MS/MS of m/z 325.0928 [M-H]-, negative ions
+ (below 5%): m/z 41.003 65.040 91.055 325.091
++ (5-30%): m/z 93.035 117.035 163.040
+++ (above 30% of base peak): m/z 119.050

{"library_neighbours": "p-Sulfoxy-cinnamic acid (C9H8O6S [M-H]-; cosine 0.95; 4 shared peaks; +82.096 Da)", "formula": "C15H18O8", "fragments": "163.040 C9H7O3-; 119.050 C8H7O-; 117.035 C8H5O-; 93.035 C6H5O-; 65.040 C5H5-", "class": "Phenylpropanoids and polyketides > Cinnamic acids and derivatives > Hydroxycinnamic acids and derivatives", "smiles": "O=C(C=Cc1ccccc1O)OC1OC(CO)C(O)C(O)C1O", "name": "beta-D-Glucopyranose, 1-O-[(2E)-3-(2-hydroxyphenyl)-1-oxo-2-propen-1-yl]-", "instrument": "Orbitrap ID-X, MSn scans merged into one pseudo-MS2", "collision_energy": "merged NCE 15/20/40/60"}
